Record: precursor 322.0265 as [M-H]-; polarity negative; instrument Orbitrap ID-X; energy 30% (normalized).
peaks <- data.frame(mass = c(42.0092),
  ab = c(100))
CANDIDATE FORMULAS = C8H16ClFNO7P (+0.3 ppm), C13H11Cl2N5O (-0.9 ppm), C9H20ClFNO2PS2 (-2.4 ppm); 45 CHNOPSFCl formulas within 5 ppm
FORMULA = C13H11Cl2N5O
RDBE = 10
SMILES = n1nnn(C)c1NCc1ccc(-c2ccc(Cl)cc2Cl)o1
